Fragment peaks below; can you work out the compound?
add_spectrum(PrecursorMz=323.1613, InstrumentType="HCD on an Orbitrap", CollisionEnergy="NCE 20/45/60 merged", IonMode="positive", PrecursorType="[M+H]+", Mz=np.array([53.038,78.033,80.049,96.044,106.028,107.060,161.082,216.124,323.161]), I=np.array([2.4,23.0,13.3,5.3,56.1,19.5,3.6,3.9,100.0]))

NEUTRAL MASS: 322.1542
PRECURSOR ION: C17H19N6O+
FRAGMENTS: 216.124 C11H14N5+; 161.082 C8H9N4+; 107.060 C6H7N2+; 106.028 C6H4NO+; 96.044 C5H6NO+; 80.049 C5H6N+; 78.033 C5H4N+
FORMULA: C17H18N6O
SMILES: Cc1cccc2nnc(N3CCN(C(=O)c4cccnc4)CC3)n12
NAME: 1-{5-METHYL-[1,2,4]TRIAZOLO[4,3-A]PYRIDIN-3-YL}-4-(PYRIDINE-3-CARBONYL)PIPERAZINE
